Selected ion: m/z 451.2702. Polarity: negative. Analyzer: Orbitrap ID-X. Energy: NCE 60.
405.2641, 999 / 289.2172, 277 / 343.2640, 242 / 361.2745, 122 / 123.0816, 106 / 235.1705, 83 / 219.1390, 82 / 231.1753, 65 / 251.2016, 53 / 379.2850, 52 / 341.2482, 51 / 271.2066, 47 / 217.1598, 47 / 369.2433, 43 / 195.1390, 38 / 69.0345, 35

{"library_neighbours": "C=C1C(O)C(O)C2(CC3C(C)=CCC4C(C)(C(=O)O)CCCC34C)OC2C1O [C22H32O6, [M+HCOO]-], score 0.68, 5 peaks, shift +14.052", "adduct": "[M+HCOO]-", "neutral_mass": "406.2719", "candidate_formulas": "C24H38O5 (+0.2 ppm), C21H39FO6 (-2.6 ppm), C22H43FOS2 (-4.8 ppm); 17 CHNOPSFCl formulas within 5 ppm", "formula": "C24H38O5", "fragments": "405.2641 C24H37O5-, 343.2640 C23H35O2-, 289.2172 C19H29O2-", "class": "Lipids and lipid-like molecules > Steroids and steroid derivatives", "smiles": "CC(CCC(=O)O)C1CCC2C3C(=O)CC4CC(O)CCC4(C)C3CC(O)C12C", "name": "3alpha,12alpha-Dihydroxy-7-ketocholanic acid"}
